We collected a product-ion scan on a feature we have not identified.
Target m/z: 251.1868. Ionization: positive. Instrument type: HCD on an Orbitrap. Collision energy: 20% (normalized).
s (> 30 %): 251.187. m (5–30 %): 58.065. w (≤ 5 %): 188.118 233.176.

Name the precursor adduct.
[M+H]+
Which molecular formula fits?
C13H22N4O
Inferred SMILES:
CCc1cc(N2CCC(O)(CN(C)C)C2)ncn1
